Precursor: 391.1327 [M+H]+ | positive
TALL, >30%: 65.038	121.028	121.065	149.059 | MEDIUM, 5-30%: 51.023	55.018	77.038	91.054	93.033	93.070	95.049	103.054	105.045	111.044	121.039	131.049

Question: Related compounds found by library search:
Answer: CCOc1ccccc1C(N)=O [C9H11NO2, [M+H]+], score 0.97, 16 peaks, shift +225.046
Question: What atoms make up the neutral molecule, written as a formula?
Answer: C19H22N2O5S
Question: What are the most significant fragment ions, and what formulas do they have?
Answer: 149.059 C9H9O2+; 121.065 C8H9O+; 121.028 C7H5O2+; 77.038 C6H5+; 65.038 C5H5+
Question: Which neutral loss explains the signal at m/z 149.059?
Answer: C10H14N2O3S
Question: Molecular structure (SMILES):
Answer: CCOc1ccccc1C(=O)Nc1cc(N2CCCS2(=O)=O)ccc1OC
Question: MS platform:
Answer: Orbitrap ID-X, MSn scans merged into one pseudo-MS2
Question: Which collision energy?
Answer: NCE 20/30/40/60 merged
